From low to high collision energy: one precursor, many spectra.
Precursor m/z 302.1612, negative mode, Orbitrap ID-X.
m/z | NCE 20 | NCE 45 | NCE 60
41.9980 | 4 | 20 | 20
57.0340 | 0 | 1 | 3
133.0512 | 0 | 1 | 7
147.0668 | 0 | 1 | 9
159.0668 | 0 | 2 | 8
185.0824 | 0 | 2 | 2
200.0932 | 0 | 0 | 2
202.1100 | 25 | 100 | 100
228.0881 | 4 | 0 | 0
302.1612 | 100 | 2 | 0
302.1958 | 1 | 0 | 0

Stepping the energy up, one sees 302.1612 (C15H20N5O2-) lose its lead to 202.1100 (C10H12N5-).
Which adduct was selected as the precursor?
[M-H]-
Which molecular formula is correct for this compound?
C15H21N5O2
Proposed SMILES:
CC(C)(C)OC(=O)N1CCN(c2ncnc3cc[nH]c23)CC1
